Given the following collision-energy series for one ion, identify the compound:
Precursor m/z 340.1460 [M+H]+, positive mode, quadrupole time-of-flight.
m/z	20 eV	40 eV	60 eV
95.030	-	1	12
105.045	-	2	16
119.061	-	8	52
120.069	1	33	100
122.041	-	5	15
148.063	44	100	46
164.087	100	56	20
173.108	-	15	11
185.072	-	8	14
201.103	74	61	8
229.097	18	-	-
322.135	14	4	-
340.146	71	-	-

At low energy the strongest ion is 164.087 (C10H11FN+), but at high energy 120.069 (C7H8N2+) outgrows it.
{"fragments": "322.135 C19H17FN3O+; 229.097 C13H13N2O2+; 201.103 C12H13N2O+; 173.108 C11H13N2+; 164.087 C10H11FN+; 148.063 C8H8N2O+; 122.041 C7H5FN+; 120.069 C7H8N2+", "formula": "C19H18FN3O2", "smiles": "c12cc(NC3CCCN(c4cccc(F)c4)C3=O)ccc1NC(=O)C2"}
